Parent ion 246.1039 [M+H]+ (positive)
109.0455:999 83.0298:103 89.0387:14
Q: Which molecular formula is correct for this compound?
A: C13H12FN3O
Q: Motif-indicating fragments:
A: 109.0455 = fluorobenzyl
Q: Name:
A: N-[(2-fluorophenyl)methyl]-N-methylpyrazine-2-carboxamide
Q: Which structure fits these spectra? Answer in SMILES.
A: CN(Cc1ccccc1F)C(=O)c1cnccn1
Q: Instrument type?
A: Bruker timsTOF Pro 2
Q: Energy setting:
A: 40 eV
Q: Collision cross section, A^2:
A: 148.7
